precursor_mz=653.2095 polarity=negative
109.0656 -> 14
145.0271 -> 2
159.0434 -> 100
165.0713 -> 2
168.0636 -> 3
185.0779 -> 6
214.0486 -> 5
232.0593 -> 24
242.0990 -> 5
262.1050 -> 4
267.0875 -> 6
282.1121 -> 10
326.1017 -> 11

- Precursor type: [2M-H]-
- From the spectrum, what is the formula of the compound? C16H16F3NO3
- Does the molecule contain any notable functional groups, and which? carboxylic acid; amide; benzene ring; trifluoromethyl
- What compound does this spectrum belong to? 2-[1-(cyclopent-3-en-1-yl)-N-{[4-(trifluoromethyl)phenyl]methyl}formamido]acetic acid
- Output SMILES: c1(C(F)(F)F)ccc(CN(CC(=O)O)C(=O)C2CC=CC2)cc1
- Instrument: Bruker timsTOF Pro 2
- Collision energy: 60 eV
- Collision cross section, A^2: 249.6
